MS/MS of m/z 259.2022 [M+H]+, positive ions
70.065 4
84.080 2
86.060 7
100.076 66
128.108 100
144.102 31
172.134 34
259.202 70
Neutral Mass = 258.1943
Formula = C13H26N2O3
Precursor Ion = C13H27N2O3+
Smiles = COC1CC(CO)N(CCCN2CCOCC2)C1
Instrument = Bruker timsTOF Pro 2
Collision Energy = 20/40/60 eV combined
Ccs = 155.1
